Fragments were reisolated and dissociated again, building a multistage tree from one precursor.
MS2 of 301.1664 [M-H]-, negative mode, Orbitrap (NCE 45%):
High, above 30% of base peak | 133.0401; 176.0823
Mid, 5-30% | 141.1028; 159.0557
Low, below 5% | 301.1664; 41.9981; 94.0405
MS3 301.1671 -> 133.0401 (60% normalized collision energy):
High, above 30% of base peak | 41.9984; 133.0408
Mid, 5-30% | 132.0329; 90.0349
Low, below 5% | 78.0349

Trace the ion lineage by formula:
C16H21N4O2- -(C9H16N2O)-> C7H5N2O-
Write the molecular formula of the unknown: C16H22N4O2. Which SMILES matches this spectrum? O=C(CCC1CCNC1)NCCn1c(=O)[nH]c2ccccc21.
